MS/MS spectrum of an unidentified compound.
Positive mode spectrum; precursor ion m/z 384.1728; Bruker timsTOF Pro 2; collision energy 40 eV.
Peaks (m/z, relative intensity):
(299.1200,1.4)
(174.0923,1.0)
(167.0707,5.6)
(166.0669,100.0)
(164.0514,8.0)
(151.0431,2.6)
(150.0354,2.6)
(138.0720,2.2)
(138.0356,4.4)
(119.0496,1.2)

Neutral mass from [M+H]+: 384.1728 - 1.0073 = 383.1655 Da.
Searched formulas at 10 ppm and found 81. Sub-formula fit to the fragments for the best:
C18H23F2N3O4 -0.4 ppm, 100%
C14H22FN9OS +0.8 ppm, 100%
C21H22FN3O3 +2.6 ppm, 100%
C21H25N3O2S -3.2 ppm, 100%
C18H23F2N3O4 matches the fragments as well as C21H22FN3O3; still, the formula is C21H22FN3O3 (+2.6 ppm, RDBE 12).
Explained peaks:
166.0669 C9H9FNO+, loss of C12H14N2O2
164.0514 C9H7FNO+, loss of C12H16N2O2
138.0356 C7H5FNO+, loss of C14H18N2O2
Portions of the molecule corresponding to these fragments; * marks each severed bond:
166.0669 *CN1CCOc2cccc(F)c21
164.0514 *CN1CCOc2cccc(F)c21
Structure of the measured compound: N-cyclopropyl-3-{[2-(5-fluoro-3,4-dihydro-2H-1,4-benzoxazin-4-yl)acetamido]methyl}benzamide, C21H22FN3O3, C(NC(=O)CN1CCOc2cccc(F)c21)c1cccc(C(=O)NC2CC2)c1.
